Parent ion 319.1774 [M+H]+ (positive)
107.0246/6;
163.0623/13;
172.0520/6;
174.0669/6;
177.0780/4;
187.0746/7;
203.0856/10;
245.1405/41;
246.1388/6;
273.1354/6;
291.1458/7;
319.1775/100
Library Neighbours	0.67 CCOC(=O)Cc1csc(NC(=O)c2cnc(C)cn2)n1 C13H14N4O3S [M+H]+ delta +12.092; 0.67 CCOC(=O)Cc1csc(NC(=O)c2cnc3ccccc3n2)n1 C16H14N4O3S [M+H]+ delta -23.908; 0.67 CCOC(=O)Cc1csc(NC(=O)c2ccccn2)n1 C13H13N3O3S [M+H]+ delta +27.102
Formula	C16H22N4O3
Fragments	291.1458 C14H19N4O3+, 245.1405 C13H17N4O+, 174.0669 C9H8N3O+, 172.0520 C9H6N3O+, 163.0623 C7H7N4O+
Smiles	CCOC(=O)C1(C(C)C)CCN(c2ncnc3onc(C)c23)C1
Instrument	Bruker timsTOF Pro 2
Collision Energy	stepped 20/40/60 eV
Ccs	173.8
